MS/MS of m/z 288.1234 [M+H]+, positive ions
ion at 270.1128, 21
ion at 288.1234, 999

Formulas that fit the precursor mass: C7H19FN5O4P (+0.9 ppm), C16H17NO4 (+1.3 ppm), C9H23ClN3O3P (-1.5 ppm), C17H13N5 (-3.4 ppm); 14 CHNOPSFCl formulas within 5 ppm. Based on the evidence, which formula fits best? C16H17NO4. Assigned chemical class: Organoheterocyclic compounds / Benzazepines. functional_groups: alcohol, tertiary amine, benzene ring. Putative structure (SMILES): OC1C=C2C3CN(Cc4cc5c(cc43)OCO5)C2CC1O. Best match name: Hippagine. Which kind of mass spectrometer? Orbitrap ID-X. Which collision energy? NCE 20%.
